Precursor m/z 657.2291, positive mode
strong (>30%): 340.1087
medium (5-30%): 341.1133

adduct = [2M+Na]+
neutral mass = 317.1198
formula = C16H19N3O2S
fragments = 340.1087 C16H19N3NaO2S+
rdbe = 9
instrument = Bruker timsTOF Pro 2
collision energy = 40 eV
ccs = 241.4
